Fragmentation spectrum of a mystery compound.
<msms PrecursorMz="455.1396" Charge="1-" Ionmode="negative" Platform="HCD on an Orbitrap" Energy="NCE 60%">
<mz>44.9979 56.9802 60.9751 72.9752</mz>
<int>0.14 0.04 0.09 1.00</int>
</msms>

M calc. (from [M+HCOO]-): 455.1396 - 44.9982 = 410.1414 Da
Mass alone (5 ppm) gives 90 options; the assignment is C21H22N4O3S, error +0.3 ppm, RDBE 13.
Consistent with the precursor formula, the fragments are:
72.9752 C2HOS-, loss of C20H22N4O4
56.9802 C2HS-, loss of C20H22N4O5
Which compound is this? N-{3-[4-(PYRIDIN-2-YL)PIPERAZINE-1-CARBONYL]PHENYL}-5,6-DIHYDRO-1,4-OXATHIINE-2-CARBOXAMIDE, C21H22N4O3S, SMILES O=C(Nc1cccc(C(=O)N2CCN(c3ccccn3)CC2)c1)C1=CSCCO1.
